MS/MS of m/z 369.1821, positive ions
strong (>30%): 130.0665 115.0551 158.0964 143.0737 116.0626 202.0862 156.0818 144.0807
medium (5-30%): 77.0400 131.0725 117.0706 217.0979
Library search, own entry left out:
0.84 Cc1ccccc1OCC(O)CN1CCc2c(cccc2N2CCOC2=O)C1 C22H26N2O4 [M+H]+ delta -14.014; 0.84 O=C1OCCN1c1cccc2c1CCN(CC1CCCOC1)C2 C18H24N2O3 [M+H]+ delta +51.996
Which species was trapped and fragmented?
[M+H]+
Exact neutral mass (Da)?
368.1736
Formula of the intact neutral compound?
C21H24N2O4
Identify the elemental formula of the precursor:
C21H25N2O4+
Key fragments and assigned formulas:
202.0862 C12H12NO2+, 158.0964 C11H12N+, 156.0818 C11H10N+, 143.0737 C10H9N+, 130.0665 C9H8N+, 116.0626 C9H8+, 115.0551 C9H7+, 77.0400 C6H5+
Diagnostic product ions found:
77.0400 = phenyl
Present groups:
alcohol, tertiary amine, carbamate, benzene ring
Resolved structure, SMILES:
O=C1OCCN1c1cccc2c1CCN(CC(O)COc1ccccc1)C2
Which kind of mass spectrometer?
Bruker timsTOF Pro 2
Collision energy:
60 eV
CCS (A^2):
187.6
